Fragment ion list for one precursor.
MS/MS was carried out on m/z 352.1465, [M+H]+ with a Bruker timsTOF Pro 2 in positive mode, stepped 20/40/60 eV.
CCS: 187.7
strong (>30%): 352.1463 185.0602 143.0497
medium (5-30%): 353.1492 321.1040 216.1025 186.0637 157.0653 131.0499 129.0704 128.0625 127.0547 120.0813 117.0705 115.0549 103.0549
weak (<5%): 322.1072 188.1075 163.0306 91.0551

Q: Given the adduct [M+H]+, what is the neutral mass? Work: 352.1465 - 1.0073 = 351.1392 Da.
67 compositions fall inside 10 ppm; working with C20H18FN3O2 (+2.6 ppm; RDBE 13).
Which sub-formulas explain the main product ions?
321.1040 C19H14FN2O2+, loss of methylamine (CH5N)
188.1075 C12H14NO+, loss of C8H5FN2O
163.0306 C8H4FN2O+, loss of C12H15NO
157.0653 C11H9O+, loss of C9H10FN3O
129.0704 C10H9+, loss of C10H10FN3O2
127.0547 C10H7+, loss of C10H12FN3O2
120.0813 C8H10N+, loss of C12H9FN2O2
Compound: CN1C(=O)CCC(c2nc(-c3ccc(F)cc3)no2)C1c1ccccc1; Formula: C20H18FN3O2
